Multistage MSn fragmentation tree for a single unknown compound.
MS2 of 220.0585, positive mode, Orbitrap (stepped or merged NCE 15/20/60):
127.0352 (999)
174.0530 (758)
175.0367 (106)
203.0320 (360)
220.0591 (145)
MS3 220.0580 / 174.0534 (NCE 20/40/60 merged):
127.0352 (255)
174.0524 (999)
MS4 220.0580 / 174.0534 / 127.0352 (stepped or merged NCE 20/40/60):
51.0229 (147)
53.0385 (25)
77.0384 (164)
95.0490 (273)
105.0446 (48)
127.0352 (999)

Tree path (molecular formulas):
C9H9F3NO2+, minus CH2O2 gives C8H7F3N+, minus CH2FN gives C7H5F2+
ADDUCT	[M+H]+
FORMULA	C9H8F3NO2
SMILES	NC(C(=O)O)c1ccc(C(F)(F)F)cc1
